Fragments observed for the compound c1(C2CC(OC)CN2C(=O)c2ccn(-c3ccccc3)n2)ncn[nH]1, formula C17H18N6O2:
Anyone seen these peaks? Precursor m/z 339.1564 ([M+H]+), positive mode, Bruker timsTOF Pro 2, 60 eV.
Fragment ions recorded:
77.039 3 C6H5+
89.039 17
115.042 3
116.050 70
142.054 36 C9H6N2+
171.056 100 C10H7N2O+
